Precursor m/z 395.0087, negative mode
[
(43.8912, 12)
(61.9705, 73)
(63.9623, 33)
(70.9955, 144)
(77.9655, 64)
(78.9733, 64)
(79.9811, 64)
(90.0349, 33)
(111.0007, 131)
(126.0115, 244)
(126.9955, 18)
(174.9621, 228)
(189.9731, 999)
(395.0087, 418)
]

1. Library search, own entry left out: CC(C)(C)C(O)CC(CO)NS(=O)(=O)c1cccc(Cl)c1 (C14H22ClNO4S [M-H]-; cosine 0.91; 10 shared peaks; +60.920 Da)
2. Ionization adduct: [M-H]-
3. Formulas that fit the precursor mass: C20H4F4N2O3 (+0.4 ppm), C17H14ClFN2O2S2 (-2.4 ppm), C17H6ClFN6O3 (-3.6 ppm); 128 CHNOPSFCl formulas within 5 ppm
4. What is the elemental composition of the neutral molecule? C17H14ClFN2O2S2
5. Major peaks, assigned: 189.9731 C6H5ClNO2S-; 174.9621 C6H4ClO2S-; 111.0007 C6H4Cl-
6. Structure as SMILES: O=S(=O)(NCCc1csc(-c2ccc(F)cc2)n1)c1cccc(Cl)c1
7. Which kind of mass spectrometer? Orbitrap ID-X, MSn scans merged into one pseudo-MS2
8. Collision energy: NCE 20/40/45/60 merged
